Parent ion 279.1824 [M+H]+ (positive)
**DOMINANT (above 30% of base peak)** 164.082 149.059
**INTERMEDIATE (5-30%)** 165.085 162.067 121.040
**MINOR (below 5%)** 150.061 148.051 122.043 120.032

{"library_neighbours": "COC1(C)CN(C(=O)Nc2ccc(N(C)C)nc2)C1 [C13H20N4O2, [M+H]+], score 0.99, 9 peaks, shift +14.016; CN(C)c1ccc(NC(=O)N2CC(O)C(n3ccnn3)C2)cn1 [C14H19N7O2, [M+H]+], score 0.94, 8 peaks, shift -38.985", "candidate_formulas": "C11H23FN4O3 (-1.1 ppm), C14H22N4O2 (+3.0 ppm), C9H23ClN8 (+6.1 ppm), C11H26N4O2S (-9.1 ppm); 9 CHNOPSFCl formulas within 10 ppm", "formula": "C14H22N4O2", "fragments": "164.082 C8H10N3O+, 162.067 C8H8N3O+, 148.051 C7H6N3O+, 121.040 C6H5N2O+, 120.032 C6H4N2O+", "name": "N-[6-(dimethylamino)pyridin-3-yl]-2,6-dimethylmorpholine-4-carboxamide", "smiles": "CC1CN(C(=O)Nc2ccc(N(C)C)nc2)CC(C)O1", "instrument": "Bruker timsTOF Pro 2", "collision_energy": "40 eV", "ccs": "173.6"}
